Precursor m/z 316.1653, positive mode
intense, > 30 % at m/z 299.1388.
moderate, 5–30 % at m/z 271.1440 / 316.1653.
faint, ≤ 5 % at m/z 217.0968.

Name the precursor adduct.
[M+H]+
If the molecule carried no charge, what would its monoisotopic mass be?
315.1583
What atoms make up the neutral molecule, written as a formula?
C17H21N3O3
Fragmentation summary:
299.1388 C17H19N2O3+, 271.1440 C16H19N2O2+
Which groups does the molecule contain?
amide; imide; tertiary amine; benzene ring; piperidine
Inferred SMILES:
NC(=O)C1CCN(C2CC(=O)N(Cc3ccccc3)C2=O)CC1
MS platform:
Orbitrap ID-X
CE:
20% (normalized)
